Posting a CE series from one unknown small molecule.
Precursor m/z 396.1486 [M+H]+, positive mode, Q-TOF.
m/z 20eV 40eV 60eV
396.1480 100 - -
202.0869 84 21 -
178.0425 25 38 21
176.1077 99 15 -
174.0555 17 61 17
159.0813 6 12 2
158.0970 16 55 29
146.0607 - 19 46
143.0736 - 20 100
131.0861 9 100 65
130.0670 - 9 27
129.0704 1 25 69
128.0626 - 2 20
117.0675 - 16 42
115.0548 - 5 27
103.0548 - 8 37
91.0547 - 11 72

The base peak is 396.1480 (C22H23ClN3O2+) when the collision energy is low and 143.0736 (C10H9N+) when it is high.
Determine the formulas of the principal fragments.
202.0869 C12H12NO2+; 178.0425 C10H9ClN+; 176.1077 C11H14NO+; 174.0555 C10H8NO2+; 159.0813 C11H11O+; 158.0970 C11H12N+; 146.0607 C9H8NO+; 143.0736 C10H9N+
Composition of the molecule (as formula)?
C22H22ClN3O2
Please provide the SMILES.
O=C(NCCc1c[nH]c2cc(Cl)ccc12)N1CCC2(C1)OCc1ccccc12
